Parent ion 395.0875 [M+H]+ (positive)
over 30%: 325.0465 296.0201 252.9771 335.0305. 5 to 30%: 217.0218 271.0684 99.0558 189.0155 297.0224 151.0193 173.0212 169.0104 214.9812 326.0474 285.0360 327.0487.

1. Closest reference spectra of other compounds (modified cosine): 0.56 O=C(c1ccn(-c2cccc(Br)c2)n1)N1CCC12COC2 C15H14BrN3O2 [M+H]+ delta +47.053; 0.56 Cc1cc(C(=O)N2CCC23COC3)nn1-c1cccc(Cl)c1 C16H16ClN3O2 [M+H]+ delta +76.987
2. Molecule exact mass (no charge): 394.0810
3. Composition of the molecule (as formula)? C15H17F3N2O5S
4. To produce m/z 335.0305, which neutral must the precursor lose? C3H8O
5. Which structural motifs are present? carboxylic acid; lactam; sulfonamide; benzene ring; piperazine; trifluoromethyl
6. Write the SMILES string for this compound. CC(C)N1CCN(S(=O)(=O)c2ccc(C(=O)O)c(C(F)(F)F)c2)CC1=O
7. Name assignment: 4-{[3-oxo-4-(propan-2-yl)piperazin-1-yl]sulfonyl}-2-(trifluoromethyl)benzoic acid
8. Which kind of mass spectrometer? Bruker timsTOF Pro 2
9. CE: 40 eV
10. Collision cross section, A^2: 190.2
